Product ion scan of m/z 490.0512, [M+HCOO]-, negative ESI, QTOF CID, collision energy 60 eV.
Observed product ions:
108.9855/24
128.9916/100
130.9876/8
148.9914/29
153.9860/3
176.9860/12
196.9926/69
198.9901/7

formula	C20H14Cl2FN5O2
smiles	Cc1nn(-c2ccc(Cl)cc2)cc1C(=O)NCc1noc(-c2ccc(Cl)cc2F)n1
